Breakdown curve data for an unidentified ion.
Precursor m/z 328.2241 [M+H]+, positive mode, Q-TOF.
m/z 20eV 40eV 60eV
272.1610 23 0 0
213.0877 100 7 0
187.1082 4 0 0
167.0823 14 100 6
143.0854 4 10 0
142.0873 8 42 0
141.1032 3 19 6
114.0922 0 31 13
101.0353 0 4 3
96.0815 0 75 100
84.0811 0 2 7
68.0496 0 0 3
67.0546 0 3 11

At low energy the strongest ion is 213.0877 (C9H13N2O4+), but at high energy 96.0815 (C6H10N+) outgrows it.
FRAGMENTS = 272.1610 C12H22N3O4+, 213.0877 C9H13N2O4+, 167.0823 C8H11N2O2+, 142.0873 C7H12NO2+, 141.1032 C7H13N2O+, 114.0922 C6H12NO+, 96.0815 C6H10N+, 67.0546 C5H7+
FORMULA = C16H29N3O4
SMILES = CCCNC(=O)NC(=O)CNC1(C(=O)OC(C)(C)C)CCCC1
